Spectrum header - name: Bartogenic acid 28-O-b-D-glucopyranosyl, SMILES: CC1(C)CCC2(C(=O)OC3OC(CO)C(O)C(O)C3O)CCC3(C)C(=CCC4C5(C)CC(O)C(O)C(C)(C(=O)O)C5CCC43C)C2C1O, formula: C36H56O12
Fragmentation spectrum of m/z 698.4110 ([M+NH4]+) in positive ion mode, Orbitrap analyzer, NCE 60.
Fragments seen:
-----
#1 (119.085, 100.0)
#2 (145.101, 62.9)
#3 (185.132, 57.1)
#4 (133.101, 55.4)
#5 (187.148, 55.1)
#6 (107.085, 53.3)
#7 (173.132, 49.7)
#8 (121.101, 48.7)
#9 (105.070, 44.0)
#10 (109.101, 43.6)
#11 (95.085, 41.4)
#12 (175.148, 40.4)
#13 (159.117, 37.3)
#14 (131.085, 36.3)
#15 (201.164, 33.8)
#16 (199.148, 32.0)
#17 (93.070, 30.7)
#18 (81.070, 29.7)
#19 (135.117, 28.3)
#20 (203.143, 27.7)
-----
